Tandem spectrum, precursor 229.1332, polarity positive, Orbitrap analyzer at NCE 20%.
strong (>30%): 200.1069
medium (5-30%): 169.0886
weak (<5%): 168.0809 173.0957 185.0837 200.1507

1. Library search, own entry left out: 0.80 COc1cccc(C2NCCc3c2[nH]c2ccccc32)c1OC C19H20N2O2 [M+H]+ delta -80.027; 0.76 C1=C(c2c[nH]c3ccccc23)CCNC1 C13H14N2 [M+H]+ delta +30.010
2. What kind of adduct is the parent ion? [M+H]+
3. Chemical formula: C14H16N2O
4. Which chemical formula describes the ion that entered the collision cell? C14H17N2O+
5. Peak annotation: 200.1069 C13H14NO+; 169.0886 C12H11N+
6. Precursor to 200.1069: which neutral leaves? CH3N
7. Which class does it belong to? Organoheterocyclic compounds > Indoles and derivatives > Indoles
8. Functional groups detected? methoxy, secondary amine, benzene ring, indole
9. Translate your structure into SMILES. COc1ccc2[nH]cc(C3=CCNCC3)c2c1
